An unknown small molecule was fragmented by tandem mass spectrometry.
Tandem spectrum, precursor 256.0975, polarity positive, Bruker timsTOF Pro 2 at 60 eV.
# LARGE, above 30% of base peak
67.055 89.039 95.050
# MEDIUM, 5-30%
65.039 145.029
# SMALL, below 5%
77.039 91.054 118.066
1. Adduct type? [M+H-H2O]+
2. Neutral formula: C15H15NO4
3. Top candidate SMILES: O=C(NC1CCCC1C(=O)O)c1cc2ccccc2o1
